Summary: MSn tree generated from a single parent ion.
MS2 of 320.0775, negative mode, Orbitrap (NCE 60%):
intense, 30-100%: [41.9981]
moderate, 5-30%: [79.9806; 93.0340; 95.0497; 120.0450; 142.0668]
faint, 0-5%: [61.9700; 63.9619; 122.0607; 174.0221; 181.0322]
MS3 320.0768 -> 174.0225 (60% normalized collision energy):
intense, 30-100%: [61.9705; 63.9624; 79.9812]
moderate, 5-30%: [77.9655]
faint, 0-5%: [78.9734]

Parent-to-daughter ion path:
C13H16F2NO4S- -(C7H8F2O)-> C6H8NO3S-
Q: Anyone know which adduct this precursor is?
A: [M-H]-
Q: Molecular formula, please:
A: C13H17F2NO4S
Q: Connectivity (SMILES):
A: Cc1cc(S(=O)(=O)NC(=O)C2CCCC(F)(F)C2)c(C)o1
